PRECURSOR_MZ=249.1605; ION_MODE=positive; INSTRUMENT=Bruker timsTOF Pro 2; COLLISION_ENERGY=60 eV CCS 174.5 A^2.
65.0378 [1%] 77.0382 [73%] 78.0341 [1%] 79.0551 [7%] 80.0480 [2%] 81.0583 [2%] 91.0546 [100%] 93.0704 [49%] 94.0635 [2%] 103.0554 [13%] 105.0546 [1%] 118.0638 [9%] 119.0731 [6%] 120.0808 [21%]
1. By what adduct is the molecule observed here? [M+H]+
2. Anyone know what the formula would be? C14H20N2O2
3. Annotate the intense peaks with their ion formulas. 120.0808 C8H10N+; 119.0731 C8H9N+; 118.0638 C8H8N+; 103.0554 C8H7+; 93.0704 C7H9+; 91.0546 C7H7+; 79.0551 C6H7+; 77.0382 C6H5+
4. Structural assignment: N1(Cc2ccc(CNC(C)=O)cc2)CCOCC1
